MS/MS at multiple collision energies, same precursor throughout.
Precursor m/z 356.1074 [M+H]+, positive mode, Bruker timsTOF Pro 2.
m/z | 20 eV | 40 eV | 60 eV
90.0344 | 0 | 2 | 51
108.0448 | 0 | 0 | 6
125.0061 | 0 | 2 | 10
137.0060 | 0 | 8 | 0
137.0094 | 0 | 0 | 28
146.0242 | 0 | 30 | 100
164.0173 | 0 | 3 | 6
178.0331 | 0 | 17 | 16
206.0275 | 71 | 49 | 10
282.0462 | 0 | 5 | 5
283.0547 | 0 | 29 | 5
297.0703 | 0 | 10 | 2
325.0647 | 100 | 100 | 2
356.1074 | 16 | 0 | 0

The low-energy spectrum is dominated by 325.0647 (C17H13N2O3S+), the high-energy spectrum by 146.0242 (C8H4NO2+).
Note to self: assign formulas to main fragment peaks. 325.0647 C17H13N2O3S+, 283.0547 C15H11N2O2S+, 206.0275 C10H8NO2S+, 178.0331 C9H8NOS+, 146.0242 C8H4NO2+, 90.0344 C6H4N+
What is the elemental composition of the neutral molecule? C18H17N3O3S
Top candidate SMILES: CNC(=O)c1ccccc1NC(=O)c1sc(-c2ccc(C)o2)nc1C
